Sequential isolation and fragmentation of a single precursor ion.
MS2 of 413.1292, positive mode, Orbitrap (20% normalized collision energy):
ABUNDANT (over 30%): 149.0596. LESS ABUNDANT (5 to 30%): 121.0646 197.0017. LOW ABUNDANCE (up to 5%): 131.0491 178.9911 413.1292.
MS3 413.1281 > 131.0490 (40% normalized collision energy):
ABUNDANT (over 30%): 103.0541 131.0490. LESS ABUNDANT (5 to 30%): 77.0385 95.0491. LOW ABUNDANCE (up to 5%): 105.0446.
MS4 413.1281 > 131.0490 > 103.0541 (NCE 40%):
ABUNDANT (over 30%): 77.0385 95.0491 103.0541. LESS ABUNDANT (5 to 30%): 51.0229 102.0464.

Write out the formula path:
C20H21N4O4S+ -(C11H14N4O3S)-> C9H7O+ -(CO)-> C8H7+
What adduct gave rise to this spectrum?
[M+H]+
MolecularFormula:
C20H20N4O4S
What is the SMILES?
CCOc1ccccc1C(=O)N1CCN(C(=O)c2cnc3sccn3c2=O)CC1
